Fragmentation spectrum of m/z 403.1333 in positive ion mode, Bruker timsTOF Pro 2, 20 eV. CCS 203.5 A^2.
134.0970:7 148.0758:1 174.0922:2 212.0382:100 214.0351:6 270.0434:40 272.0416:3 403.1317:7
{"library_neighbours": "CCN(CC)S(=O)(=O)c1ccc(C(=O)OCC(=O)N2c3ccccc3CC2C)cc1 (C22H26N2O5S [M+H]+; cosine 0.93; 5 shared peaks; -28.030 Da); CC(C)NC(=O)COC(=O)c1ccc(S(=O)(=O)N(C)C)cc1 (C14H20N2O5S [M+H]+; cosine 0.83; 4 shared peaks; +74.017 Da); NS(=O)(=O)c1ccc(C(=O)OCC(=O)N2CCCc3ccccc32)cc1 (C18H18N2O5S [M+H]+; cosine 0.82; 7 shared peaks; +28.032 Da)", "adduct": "[M+H]+", "candidate_formulas": "C20H22N2O5S (+2.7 ppm), C14H24F2N2O7S (-3.0 ppm), C12H17F2N10O2P (+4.6 ppm), C13H23FN2O11 (-6.4 ppm), C18H22N6OS2 (-9.0 ppm); 179 CHNOPSFCl formulas within 10 ppm", "formula": "C20H22N2O5S", "smiles": "CCNS(=O)(=O)c1ccc(C(=O)OCC(=O)N2CCCc3ccccc32)cc1"}
